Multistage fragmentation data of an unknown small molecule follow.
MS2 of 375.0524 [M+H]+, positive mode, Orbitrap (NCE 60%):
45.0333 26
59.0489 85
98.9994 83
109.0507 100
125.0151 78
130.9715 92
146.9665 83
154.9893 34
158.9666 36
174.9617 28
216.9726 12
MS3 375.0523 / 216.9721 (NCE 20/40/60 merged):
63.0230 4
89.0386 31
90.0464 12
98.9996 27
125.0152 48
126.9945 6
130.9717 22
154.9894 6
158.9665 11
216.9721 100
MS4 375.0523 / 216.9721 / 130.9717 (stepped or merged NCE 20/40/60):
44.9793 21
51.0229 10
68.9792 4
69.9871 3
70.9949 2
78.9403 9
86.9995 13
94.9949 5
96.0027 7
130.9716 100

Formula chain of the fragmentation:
C13H16ClN4O5S+, minus C5H10N4O2 gives C8H6ClO3S+, minus C3H2O3 gives C5H4ClS+
Q: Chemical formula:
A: C13H15ClN4O5S
Q: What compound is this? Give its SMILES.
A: C(=O)(NS(=O)(=O)c1cc(Cl)ccc1OCCOC)c1cnnn1C
